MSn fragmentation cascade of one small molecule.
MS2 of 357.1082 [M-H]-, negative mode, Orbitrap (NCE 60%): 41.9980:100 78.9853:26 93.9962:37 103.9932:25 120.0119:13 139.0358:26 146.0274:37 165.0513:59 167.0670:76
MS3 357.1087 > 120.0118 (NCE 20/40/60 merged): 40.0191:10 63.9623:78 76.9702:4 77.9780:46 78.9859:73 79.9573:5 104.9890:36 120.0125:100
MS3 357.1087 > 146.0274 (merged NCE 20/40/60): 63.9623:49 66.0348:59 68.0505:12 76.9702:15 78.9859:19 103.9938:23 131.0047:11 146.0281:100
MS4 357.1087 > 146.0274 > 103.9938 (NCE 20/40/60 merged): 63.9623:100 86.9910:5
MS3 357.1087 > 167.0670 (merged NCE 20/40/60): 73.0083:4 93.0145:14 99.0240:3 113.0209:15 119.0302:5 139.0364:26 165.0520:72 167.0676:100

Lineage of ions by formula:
C16H19F2N2O3S- -(C13H13F2NO)-> C3H6NO2S-
C16H19F2N2O3S- -(C11H11F2NO)-> C5H8NO2S- -(C2H4N)-> C3H4O2S-
C16H19F2N2O3S- -(C6H10N2O3S)-> C10H9F2-
Formula	C16H20F2N2O3S
Smiles	C1C(C(=O)NC2CC(NS(C)(=O)=O)C2)C1(C)c1ccc(F)c(F)c1
